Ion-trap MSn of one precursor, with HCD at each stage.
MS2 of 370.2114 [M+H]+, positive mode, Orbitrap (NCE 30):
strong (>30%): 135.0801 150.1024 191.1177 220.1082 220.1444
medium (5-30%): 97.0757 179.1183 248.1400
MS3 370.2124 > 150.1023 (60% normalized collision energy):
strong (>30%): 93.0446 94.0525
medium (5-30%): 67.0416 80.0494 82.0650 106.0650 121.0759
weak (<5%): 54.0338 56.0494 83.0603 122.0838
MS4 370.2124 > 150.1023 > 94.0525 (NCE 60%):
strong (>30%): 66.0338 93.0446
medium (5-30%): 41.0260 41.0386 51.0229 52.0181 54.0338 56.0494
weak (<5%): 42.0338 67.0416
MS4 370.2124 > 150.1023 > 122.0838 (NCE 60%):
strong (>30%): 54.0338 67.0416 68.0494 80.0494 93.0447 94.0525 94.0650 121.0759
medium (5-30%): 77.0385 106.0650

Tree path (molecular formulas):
C21H28N3O3+ -(C13H16O3)-> C8H12N3+ -(C3H6N)-> C5H6N2+
C21H28N3O3+ -(C13H16O3)-> C8H12N3+ -(CH2N)-> C7H10N2+
1. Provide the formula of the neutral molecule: C21H27N3O3
2. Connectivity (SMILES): Cc1ccc(C)c(OCC(=O)N2CCC3CCC32c2nnc(C(C)C)o2)c1
